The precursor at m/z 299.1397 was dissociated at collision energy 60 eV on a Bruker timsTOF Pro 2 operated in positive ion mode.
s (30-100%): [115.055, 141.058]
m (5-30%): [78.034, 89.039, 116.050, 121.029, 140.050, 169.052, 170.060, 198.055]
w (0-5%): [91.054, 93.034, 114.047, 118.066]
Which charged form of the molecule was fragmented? [M+H]+
Neutral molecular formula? C17H18N2O3
Peak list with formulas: 198.055 C12H8NO2+, 170.060 C11H8NO+, 169.052 C11H7NO+, 141.058 C10H7N+, 140.050 C10H6N+, 121.029 C7H5O2+, 116.050 C8H6N+, 78.034 C5H4N+
Which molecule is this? [(2S)-1-[4-(pyridin-3-yloxy)benzoyl]pyrrolidin-2-yl]methanol
Please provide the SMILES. O=C(c1ccc(Oc2cccnc2)cc1)N1CCCC1CO
